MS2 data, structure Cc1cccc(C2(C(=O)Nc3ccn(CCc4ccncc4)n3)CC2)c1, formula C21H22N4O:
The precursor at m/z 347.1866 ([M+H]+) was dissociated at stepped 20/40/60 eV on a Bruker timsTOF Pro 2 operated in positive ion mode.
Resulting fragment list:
{"MZ": [106.0656, 242.1296, 131.0861, 91.0546, 77.0387, 224.1185, 78.0345], "abundance": [999, 239, 90, 31, 31, 28, 25], "assignment": ["C7H8N+", "C14H16N3O+", "C10H11+", "C7H7+", "C6H5+", "C14H14N3+", "C5H4N+"]}
